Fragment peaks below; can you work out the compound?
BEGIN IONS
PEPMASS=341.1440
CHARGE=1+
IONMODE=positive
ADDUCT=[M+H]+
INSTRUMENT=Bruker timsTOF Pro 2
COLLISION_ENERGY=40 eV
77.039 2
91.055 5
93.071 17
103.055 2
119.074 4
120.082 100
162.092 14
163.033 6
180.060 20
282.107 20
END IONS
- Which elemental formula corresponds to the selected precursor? C18H21N4OS+
- Loss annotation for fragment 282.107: C2H5NO
- Substructure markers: 91.055 = benzyl/tropylium, 77.039 = phenyl
- Molecular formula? C18H20N4OS
- Resolved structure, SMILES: CCc1nc(NCc2ccc(CNC(C)=O)cc2)c2ccsc2n1
